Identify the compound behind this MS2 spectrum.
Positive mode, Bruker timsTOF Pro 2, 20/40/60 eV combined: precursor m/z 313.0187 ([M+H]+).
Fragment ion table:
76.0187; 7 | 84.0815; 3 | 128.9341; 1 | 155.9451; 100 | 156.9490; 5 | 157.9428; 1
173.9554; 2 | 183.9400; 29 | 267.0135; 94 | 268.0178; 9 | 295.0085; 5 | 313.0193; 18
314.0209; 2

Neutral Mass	312.0110
Diagnostic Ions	84.0815 = tetrahydropyridinium (piperidine type)
Formula	C12H13BrN2O3
Smiles	n1cc(Br)ccc1C(=O)N1CCCCC1C(=O)O
